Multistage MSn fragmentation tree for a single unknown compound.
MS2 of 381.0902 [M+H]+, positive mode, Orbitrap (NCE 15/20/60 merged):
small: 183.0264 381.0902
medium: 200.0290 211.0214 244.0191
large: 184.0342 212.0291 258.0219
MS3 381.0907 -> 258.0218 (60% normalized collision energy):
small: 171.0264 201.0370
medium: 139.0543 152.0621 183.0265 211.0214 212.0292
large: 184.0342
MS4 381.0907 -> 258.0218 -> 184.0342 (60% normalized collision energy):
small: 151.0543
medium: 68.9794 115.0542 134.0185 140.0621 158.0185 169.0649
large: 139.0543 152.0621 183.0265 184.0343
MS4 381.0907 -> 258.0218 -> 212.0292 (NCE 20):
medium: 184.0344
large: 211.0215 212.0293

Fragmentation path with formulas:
C20H17N2O4S+ -(C7H9NO)-> C13H8NO3S+ -(CNO3)-> C12H8S+
C20H17N2O4S+ -(C7H9NO)-> C13H8NO3S+ -(NO2)-> C13H8OS+
FORMULA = C20H16N2O4S
CLASS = Benzenoids > Benzene and substituted derivatives > Anilides
SMILES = COc1ccccc1NC(=O)c1ccccc1Sc1ccc([N+](=O)[O-])cc1
NAME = RN-18
